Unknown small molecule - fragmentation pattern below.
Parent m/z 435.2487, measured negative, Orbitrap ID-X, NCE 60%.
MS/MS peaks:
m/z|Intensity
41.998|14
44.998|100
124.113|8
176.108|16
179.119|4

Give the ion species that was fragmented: [M+HCOO]-
MolecularFormula: C22H34N2O4
Propose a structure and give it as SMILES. COC(=O)C(CC(C)C)NC(=O)CCCNC(=O)c1ccc(C(C)(C)C)cc1
